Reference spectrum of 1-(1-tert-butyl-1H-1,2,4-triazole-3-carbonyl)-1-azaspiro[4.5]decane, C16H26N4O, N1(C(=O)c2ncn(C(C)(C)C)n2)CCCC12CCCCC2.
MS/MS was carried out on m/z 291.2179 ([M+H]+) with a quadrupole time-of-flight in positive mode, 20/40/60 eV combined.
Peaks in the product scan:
m/z	79.0548	81.0704	96.0197	113.0462	123.1173	125.0462	235.1566	291.2187
relative abundance	6	26	30	19	5	10	100	51
annotation	C6H7+	C6H9+	C3H2N3O+	-	C9H15+	C4H5N4O+	C12H19N4O+	C16H27N4O+
